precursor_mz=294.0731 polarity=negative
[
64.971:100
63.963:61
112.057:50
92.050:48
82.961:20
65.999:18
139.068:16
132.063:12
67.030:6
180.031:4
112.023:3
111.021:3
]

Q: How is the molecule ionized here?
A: [M-H]-
Q: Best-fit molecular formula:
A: C10H15F2N3O3S
Q: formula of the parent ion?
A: C10H14F2N3O3S-
Q: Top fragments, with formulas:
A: 180.031 C6H8F2NOS-, 132.063 C6H8F2N-, 112.057 C6H7FN-, 92.050 C6H6N-, 67.030 C3H3N2-, 65.999 C3NO-, 64.971 HO2S-, 63.963 O2S-
Q: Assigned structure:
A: O=S(=O)(NC1CCC(F)(F)CC1)c1c(N)noc1C
Q: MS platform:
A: Bruker timsTOF Pro 2
Q: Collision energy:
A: 60 eV
Q: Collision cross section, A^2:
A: 158.2
